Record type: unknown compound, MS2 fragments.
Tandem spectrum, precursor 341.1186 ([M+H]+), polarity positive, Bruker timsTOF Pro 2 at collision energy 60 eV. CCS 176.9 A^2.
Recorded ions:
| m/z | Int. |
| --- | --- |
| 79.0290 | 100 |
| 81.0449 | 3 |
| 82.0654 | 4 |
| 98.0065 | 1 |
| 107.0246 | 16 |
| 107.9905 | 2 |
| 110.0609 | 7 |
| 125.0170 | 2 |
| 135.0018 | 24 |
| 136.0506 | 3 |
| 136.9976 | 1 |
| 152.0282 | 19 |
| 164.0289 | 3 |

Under [M+H]+, neutral M equals 341.1186 - 1.0073 = 340.1113 Da.
Taking C16H16N6OS from the 82 candidates at 10 ppm (+2.0 ppm error, RDBE 12).
Candidate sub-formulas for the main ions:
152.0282 C6H6N3S+, loss of C10H11N3O
135.0018 C6H3N2S+, loss of C10H14N4O
110.0609 C6H8NO+, loss of C10H9N5S
107.0246 C5H3N2O+, loss of C11H14N4S
79.0290 C4H3N2+, loss of C12H14N4OS
Interpreted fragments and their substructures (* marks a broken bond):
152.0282 *Nc1ncnc2sccc12
135.0018 *c1ncnc2sccc12
110.0609 *C(=O)N1CCC(*)CC1
107.0246 *C(=O)c1cnccn1
Our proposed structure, O=C(c1cnccn1)N1CCC(Nc2ncnc3sccc23)CC1, matches the formula C16H16N6OS.
